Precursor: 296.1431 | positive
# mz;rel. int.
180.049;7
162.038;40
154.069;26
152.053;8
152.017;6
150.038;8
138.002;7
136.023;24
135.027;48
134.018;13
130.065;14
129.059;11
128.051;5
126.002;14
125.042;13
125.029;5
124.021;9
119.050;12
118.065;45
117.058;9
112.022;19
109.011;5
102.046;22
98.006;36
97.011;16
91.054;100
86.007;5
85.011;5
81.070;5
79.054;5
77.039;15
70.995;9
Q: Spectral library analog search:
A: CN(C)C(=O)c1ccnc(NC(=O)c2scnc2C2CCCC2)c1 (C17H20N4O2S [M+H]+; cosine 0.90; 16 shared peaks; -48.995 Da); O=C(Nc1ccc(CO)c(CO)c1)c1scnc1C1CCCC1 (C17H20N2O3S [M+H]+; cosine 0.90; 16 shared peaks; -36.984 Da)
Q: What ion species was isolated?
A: [M+H]+
Q: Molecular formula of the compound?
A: C14H21N3O2S
Q: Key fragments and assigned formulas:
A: 162.038 C9H8NS+, 154.069 C8H12NS+, 136.023 C7H6NS+, 135.027 C8H7S+, 134.018 C8H6S+, 126.002 C5H4NOS+, 112.022 C5H6NS+, 98.006 C4H4NS+
Q: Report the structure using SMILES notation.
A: CC(CC(N)=O)N(C)C(=O)c1scnc1C1CCCC1
Q: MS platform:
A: Bruker timsTOF Pro 2
Q: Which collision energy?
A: 60 eV
Q: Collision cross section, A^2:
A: 167.0
